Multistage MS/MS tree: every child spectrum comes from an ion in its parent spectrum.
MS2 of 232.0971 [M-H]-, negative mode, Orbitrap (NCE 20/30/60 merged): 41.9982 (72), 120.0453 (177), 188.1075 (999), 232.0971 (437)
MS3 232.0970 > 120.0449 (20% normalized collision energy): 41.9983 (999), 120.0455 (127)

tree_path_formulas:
C13H14NO3- -(C6H8O2)-> C7H6NO-
Empirical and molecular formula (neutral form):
C13H15NO3
2D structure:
O=C(O)C1CCCN(C(=O)c2ccccc2)C1
Exam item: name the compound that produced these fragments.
1-Benzoylpiperidine-3-carboxylic acid
